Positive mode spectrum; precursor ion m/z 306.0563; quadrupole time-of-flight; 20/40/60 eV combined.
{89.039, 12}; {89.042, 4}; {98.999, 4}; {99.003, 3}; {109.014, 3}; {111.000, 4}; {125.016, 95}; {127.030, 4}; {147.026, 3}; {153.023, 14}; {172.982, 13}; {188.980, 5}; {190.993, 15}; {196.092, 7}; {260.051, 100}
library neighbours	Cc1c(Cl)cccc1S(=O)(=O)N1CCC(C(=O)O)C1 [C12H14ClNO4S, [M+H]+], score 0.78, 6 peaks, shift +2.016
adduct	[M+H]+
formula	C12H16ClNO4S
fragments	260.051 C11H15ClNO2S+; 190.993 C7H8ClO2S+; 125.016 C7H6Cl+
neutral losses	CH2O2 (formic acid (or H2O + CO)) to 260.051
rdbe	5
groups	carboxylic acid, sulfonamide, benzene ring, aryl chloride
smiles	Cc1ccc(Cl)c(S(=O)(=O)NC(C(=O)O)C(C)C)c1
